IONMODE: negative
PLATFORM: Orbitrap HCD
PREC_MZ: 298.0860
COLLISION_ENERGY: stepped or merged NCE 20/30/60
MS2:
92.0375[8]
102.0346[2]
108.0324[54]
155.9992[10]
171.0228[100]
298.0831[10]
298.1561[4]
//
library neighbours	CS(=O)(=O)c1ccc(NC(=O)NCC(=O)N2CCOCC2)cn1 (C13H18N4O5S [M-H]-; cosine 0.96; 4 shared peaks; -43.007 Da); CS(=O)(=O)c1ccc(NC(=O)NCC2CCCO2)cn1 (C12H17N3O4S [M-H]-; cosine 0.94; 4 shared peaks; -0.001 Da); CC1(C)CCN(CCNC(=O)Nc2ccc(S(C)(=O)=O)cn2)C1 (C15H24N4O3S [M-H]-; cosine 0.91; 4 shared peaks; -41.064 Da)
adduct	[M-H]-
neutral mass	299.0940
candidate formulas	C15H14ClN5 (-1.7 ppm), C12H17N3O4S (-2.3 ppm), C12H20ClF2NOS (+3.5 ppm); 22 CHNOPSFCl formulas within 5 ppm
formula	C12H17N3O4S
name	3-(6-methanesulfonylpyridin-3-yl)-1-(oxan-4-yl)urea
smiles	CS(=O)(=O)c1ccc(NC(=O)NC2CCOCC2)cn1
